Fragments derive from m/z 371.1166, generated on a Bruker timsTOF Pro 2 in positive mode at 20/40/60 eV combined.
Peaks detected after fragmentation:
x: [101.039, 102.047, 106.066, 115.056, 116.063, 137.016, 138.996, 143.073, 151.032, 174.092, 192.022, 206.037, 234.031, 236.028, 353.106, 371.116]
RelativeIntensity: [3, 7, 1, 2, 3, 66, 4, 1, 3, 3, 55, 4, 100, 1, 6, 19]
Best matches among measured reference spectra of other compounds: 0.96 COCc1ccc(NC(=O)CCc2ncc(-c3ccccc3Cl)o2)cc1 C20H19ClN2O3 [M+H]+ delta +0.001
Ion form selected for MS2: [M+H]+
Candidate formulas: C20H19ClN2O3 (+2.4 ppm), C12H23ClF4N2O2S (-3.2 ppm), C13H21F2N2O6P (-3.3 ppm), C17H18F3N2O2P (+9.5 ppm); 127 CHNOPSFCl formulas within 10 ppm
Which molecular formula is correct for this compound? C20H19ClN2O3
Exercise: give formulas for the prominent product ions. 353.106 C20H18ClN2O2+; 234.031 C12H9ClNO2+; 206.037 C11H9ClNO+; 192.022 C10H7ClNO+; 102.047 C8H6+
Can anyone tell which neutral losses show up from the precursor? H2O (water) to 353.106
Hydrogen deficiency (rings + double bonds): 12
Write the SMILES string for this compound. COCc1ccc(NC(=O)CCc2ncc(-c3ccc(Cl)cc3)o2)cc1
